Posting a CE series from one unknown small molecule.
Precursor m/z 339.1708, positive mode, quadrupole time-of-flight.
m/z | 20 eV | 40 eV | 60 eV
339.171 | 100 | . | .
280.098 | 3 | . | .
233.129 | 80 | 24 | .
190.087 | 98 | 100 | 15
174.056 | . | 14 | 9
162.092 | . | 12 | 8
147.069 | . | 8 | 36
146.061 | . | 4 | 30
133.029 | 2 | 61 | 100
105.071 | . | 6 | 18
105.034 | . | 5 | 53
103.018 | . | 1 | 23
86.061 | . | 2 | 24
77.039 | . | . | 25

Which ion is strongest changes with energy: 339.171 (C20H23N2O3+) at the low end, 133.029 (C8H5O2+) at the high end.
- In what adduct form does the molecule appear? [M+H]+
- Give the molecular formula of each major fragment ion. 233.129 C13H17N2O2+, 190.087 C11H12NO2+, 174.056 C10H8NO2+, 162.092 C10H12NO+, 147.069 C9H9NO+, 146.061 C9H8NO+, 133.029 C8H5O2+, 105.071 C8H9+
- Formula: C20H22N2O3
- Structure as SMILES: CCN(C)C(=O)c1cccc(C(=O)N2CCOc3ccccc3C2)c1
